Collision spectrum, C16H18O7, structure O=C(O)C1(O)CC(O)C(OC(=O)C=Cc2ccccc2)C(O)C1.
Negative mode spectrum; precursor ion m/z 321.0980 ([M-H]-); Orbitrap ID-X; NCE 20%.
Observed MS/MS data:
m/z: 147.0443; abundance: 167
m/z: 155.0341; abundance: 39
m/z: 173.0445; abundance: 999
m/z: 321.0968; abundance: 66
